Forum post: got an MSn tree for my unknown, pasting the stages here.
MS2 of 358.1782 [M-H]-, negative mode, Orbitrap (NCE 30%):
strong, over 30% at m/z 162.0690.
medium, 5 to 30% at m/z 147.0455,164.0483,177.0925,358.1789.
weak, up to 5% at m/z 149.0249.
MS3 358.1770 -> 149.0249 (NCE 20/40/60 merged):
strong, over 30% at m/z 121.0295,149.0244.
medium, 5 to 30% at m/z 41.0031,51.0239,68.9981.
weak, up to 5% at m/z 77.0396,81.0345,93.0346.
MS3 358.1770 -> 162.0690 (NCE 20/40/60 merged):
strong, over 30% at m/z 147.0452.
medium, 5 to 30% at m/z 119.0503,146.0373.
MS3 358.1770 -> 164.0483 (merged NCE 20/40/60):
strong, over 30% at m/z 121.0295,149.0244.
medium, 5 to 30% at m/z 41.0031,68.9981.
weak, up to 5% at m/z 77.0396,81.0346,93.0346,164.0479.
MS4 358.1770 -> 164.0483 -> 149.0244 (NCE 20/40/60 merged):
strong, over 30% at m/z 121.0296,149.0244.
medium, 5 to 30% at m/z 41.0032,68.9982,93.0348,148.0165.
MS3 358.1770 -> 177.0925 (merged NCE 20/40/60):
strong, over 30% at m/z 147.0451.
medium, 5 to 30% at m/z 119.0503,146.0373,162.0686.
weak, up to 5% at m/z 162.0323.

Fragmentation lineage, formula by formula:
C19H24N3O4- -(C9H14N3O2)-> C10H10O2-
C19H24N3O4- -(C10H16N3O)-> C9H8O3- -(CH3)-> C8H5O3-
C19H24N3O4- -(C8H11N3O2)-> C11H13O2-
Formula	C19H25N3O4
Smiles	COc1cc2c(cc1OC)C(CC(=O)O)N(Cc1cn(C)nc1C)CC2
Name	2-{2-[(1,3-dimethyl-1H-pyrazol-4-yl)methyl]-6,7-dimethoxy-1,2,3,4-tetrahydroisoquinolin-1-yl}acetic acid
